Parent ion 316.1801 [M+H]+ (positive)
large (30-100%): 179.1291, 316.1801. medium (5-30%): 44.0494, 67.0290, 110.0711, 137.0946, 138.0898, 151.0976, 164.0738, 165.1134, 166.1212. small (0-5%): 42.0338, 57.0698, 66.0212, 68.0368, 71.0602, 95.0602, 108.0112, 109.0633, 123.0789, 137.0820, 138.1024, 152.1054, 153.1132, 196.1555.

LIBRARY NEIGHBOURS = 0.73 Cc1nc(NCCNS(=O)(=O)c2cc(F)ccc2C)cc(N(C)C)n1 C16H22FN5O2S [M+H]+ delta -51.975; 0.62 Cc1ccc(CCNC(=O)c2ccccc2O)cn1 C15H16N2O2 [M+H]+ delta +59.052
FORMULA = C13H25N5O2S
PRECURSOR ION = C13H26N5O2S+
GROUPS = sulfonamide; pyrimidine
SMILES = N(CCNS(=O)(=O)CCCC)c1cc(NCC)nc(C)n1
INSTRUMENT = Orbitrap ID-X, MSn scans merged into one pseudo-MS2
COLLISION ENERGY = merged NCE 20/40/45/60
